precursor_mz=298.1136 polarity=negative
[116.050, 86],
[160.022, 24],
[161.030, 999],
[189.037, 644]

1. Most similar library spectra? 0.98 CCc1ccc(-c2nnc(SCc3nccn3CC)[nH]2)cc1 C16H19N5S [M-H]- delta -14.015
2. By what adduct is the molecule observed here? [M-H]-
3. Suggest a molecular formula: C15H17N5S
4. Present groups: thioether; benzene ring; imidazole
5. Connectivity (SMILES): CCn1ccnc1CSc1nnc(-c2ccc(C)cc2)[nH]1
6. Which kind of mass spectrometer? Bruker timsTOF Pro 2
7. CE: 40 eV
8. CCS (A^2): 174.5
